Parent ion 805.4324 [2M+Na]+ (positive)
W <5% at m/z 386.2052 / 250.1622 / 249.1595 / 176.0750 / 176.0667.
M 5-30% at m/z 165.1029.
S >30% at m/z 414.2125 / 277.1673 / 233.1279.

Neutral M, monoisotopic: 391.2220
Which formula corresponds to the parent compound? C19H29N5O4
Structure, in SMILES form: CC1(Cn2cc(C(=O)N3CCCCC3COC(=O)N3CCCC3)nn2)COC1
Which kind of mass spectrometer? Bruker timsTOF Pro 2
CE: 60 eV
Collision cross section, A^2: 282.1
